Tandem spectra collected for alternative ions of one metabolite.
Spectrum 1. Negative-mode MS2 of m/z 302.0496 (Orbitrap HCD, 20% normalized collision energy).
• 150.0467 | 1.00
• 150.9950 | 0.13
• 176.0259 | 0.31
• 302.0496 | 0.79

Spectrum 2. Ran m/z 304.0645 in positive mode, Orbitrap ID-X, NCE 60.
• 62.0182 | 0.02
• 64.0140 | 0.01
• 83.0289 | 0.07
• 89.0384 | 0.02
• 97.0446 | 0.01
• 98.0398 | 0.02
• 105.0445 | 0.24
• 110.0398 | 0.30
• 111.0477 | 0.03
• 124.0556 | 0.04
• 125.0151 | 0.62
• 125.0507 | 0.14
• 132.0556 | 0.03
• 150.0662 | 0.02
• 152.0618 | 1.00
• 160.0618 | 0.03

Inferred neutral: 303.0569 from 302.0496 as [M-H]-; 303.0572 from 304.0645 as [M+H]+
{"formula": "C15H11ClFN3O", "fragments": "from the [M-H]- precursor, 150.9950 C8H4ClO-, 150.0467 C7H5FN3-", "name": "EDJ-MED-c8e7a002-13", "smiles": "O=C(Cc1cccc(Cl)c1)Nc1n[nH]c2cccc(F)c12"}
